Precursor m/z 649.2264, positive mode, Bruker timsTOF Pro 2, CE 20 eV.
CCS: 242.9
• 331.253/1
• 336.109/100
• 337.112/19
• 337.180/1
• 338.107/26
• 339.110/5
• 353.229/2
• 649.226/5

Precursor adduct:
[2M+Na]+
Neutral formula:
C14H20ClN3O3
The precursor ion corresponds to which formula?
C28H40Cl2N6NaO6+
